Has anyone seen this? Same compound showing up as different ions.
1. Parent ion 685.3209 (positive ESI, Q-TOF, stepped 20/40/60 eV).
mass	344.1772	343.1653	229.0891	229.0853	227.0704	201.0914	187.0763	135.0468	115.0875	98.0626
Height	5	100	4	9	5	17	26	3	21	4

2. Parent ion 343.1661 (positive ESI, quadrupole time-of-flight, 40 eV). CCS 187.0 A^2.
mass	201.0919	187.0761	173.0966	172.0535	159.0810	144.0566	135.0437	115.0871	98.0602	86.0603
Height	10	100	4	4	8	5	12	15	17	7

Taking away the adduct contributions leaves 342.1568 from 685.3209 as [2M+H]+, 342.1588 from 343.1661 as [M+H]+.
formula: C19H22N2O4
fragments: from the [M+H]+ precursor, 201.0919 C13H13O2+; 187.0761 C12H11O2+; 135.0437 C8H7O2+; 115.0871 C5H11N2O+; 98.0602 C5H8NO+
smiles: COc1ccc(-c2ccc(CCC(=O)N3CCC(C(N)=O)C3)o2)cc1
